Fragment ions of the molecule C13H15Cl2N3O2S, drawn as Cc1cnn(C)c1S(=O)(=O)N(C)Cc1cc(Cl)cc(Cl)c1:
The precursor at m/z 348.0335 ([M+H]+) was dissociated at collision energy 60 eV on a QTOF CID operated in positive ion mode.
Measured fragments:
#, peak_mz, intensity
1, 158.9768, 100
2, 132.9613, 5
3, 124.0877, 6
4, 124.0077, 9
5, 123.0001, 24
6, 99.0006, 5
7, 97.0770, 7
8, 95.0610, 11
9, 89.0394, 5
10, 81.0454, 5
11, 68.0507, 3
CCS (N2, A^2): 167.8
